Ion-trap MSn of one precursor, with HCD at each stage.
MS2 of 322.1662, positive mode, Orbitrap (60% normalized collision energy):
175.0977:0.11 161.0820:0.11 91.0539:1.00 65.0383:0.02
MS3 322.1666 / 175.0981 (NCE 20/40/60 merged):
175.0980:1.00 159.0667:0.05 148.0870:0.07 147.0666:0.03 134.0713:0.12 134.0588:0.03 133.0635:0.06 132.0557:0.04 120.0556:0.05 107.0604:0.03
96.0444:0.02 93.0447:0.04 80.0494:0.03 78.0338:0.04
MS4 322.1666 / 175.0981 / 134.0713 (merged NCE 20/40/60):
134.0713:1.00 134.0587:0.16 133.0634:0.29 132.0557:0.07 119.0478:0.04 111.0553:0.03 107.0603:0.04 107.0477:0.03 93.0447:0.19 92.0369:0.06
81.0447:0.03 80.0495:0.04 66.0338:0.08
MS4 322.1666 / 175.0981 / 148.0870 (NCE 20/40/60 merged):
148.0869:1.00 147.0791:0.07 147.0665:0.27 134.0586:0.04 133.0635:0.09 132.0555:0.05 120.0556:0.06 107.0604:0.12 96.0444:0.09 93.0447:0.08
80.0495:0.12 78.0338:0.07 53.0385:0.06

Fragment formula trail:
C18H20N5O+, minus C9H9NO gives C9H11N4+, minus C2H3N gives C7H8N3+
C18H20N5O+, minus C9H9NO gives C9H11N4+, minus CHN gives C8H10N3+
{"adduct": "[M+H]+", "formula": "C18H19N5O", "smiles": "c1(CN2CCN(c3nc4cccnc4n3C)CC2=O)ccccc1"}
